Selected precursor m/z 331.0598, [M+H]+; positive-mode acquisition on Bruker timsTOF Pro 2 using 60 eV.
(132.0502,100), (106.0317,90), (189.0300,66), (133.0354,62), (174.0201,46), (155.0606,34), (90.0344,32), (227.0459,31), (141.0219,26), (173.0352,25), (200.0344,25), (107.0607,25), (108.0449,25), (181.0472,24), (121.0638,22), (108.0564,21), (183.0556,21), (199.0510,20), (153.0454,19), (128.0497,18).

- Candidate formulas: C15H11ClN4O3 (+1.7 ppm), C14H11N4O4P (+2.2 ppm), C10H16FO9P (+2.8 ppm), C11H19ClO7S (-4.5 ppm), C13H10ClF3N4O (+9.1 ppm); 105 CHNOPSFCl formulas within 10 ppm
- Empirical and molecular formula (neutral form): C15H11ClN4O3
- Top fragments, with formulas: 189.0300 C9H5N2O3+; 174.0201 C9H4NO3+; 90.0344 C6H4N+
- Rings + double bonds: 12
- Inferred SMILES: Cn1cnc(C=C(Cl)c2nc3cc(C(=O)O)ccc3c(=O)[nH]2)c1
